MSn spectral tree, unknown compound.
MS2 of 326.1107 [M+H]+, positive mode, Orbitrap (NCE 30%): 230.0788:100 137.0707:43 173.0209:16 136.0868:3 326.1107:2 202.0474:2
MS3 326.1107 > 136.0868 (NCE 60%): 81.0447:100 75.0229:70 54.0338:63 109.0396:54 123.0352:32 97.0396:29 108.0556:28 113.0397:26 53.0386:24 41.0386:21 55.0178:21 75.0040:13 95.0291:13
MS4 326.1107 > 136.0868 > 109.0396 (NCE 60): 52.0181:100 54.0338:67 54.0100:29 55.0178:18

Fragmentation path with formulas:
C15H15F3N3O2+ -(C8H5F3O2)-> C7H10N3+
{"formula": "C15H14F3N3O2", "smiles": "N(CCCn1ncccc1=O)C(=O)c1ccc(C(F)(F)F)cc1"}
